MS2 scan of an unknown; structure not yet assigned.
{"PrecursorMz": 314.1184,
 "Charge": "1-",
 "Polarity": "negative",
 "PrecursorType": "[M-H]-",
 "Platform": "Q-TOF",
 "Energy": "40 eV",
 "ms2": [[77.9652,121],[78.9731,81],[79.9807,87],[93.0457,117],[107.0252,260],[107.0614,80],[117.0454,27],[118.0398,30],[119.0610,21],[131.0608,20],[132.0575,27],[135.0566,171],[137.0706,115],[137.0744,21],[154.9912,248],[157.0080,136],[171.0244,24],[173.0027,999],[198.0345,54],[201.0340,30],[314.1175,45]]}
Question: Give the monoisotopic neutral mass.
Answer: 315.1253
Question: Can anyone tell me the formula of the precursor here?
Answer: C13H20N3O4S-
Question: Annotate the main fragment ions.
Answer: 157.0080 C5H5N2O2S-, 154.9912 C5H3N2O2S-, 135.0566 C7H7N2O-
Question: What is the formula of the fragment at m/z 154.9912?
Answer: C5H3N2O2S-
Question: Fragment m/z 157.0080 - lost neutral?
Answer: C8H15NO2
Question: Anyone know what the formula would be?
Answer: C13H21N3O4S
Question: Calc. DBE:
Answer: 5
Question: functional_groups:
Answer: sulfonamide; pyridine; morpholine
Question: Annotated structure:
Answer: CC(C)OCC1CN(c2ncccc2S(N)(=O)=O)CCO1
